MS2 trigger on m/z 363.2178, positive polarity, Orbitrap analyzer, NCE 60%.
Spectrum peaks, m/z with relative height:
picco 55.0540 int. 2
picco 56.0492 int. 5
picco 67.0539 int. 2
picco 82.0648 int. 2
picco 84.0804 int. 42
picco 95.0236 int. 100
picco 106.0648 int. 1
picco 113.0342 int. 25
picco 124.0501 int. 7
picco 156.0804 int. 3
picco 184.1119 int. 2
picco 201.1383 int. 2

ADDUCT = [M+H]+
FRAGMENTS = 156.0804 C11H10N+, 124.0501 C5H6N3O+, 95.0236 C4H3N2O+, 84.0804 C5H10N+, 56.0492 C3H6N+
DIAGNOSTIC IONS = 84.0804 = tetrahydropyridinium (piperidine type)
FORMULA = C22H26N4O
GROUPS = amide, benzene ring, indole, piperidine, pyrazole
SMILES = O=C(c1ccnn1C1CCCC1)N1CCC(c2c[nH]c3ccccc23)CC1
